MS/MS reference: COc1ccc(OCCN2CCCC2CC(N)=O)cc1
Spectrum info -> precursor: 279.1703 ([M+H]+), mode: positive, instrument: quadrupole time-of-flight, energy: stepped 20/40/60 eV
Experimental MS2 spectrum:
strong (>30%): 220.1343 [C13H18NO2+]
medium (5-30%): 96.0811 [C6H10N+] 97.0887 [C6H11N+] 279.1708 [C15H23N2O3+]
weak (<5%): 151.0762 [C9H11O2+] 82.0653 [C5H8N+]
